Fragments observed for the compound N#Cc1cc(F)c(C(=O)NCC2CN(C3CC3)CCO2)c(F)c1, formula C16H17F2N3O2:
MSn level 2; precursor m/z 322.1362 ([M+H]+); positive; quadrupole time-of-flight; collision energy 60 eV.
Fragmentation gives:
No.;mz;INTENSITY;Ion
1;166.011;100;C8H2F2NO+
2;138.015;22;C7H2F2N+
3;166.023;13;
4;77.039;12;C6H5+
5;94.065;11;C6H8N+
6;88.018;9;
7;80.049;6;C5H6N+
8;98.060;5;C5H8NO+
Collision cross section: 178.8
